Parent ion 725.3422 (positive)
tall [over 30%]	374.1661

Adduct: [2M+Na]+
Formula: C18H23F2N3O2
Precursor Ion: C36H46F4N6NaO4+
Rdbe: 8
Instrument: Bruker timsTOF Pro 2
Collision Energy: 60 eV
Ccs: 243.2
